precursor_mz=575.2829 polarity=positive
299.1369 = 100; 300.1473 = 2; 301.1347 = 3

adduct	[2M+Na]+
neutral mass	276.1474
formula	C15H20N2O3
fragments	299.1369 C15H20N2NaO3+
instrument	Bruker timsTOF Pro 2
collision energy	20/40/60 eV combined
ccs	250.4
